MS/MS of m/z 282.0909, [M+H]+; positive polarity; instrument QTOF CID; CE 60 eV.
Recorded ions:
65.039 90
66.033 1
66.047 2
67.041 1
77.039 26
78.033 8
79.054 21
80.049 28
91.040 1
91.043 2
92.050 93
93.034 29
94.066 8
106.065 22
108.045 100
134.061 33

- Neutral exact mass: 281.0834
- What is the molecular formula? C12H15N3O3S
- Which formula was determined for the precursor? C12H16N3O3S+
- Which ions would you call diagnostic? 77.039 = phenyl
- Propose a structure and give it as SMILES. CC(=O)Nc1ccc(S(=O)(=O)NC(C)CC#N)cc1
- What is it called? N-{4-[(1-cyanopropan-2-yl)sulfamoyl]phenyl}acetamide
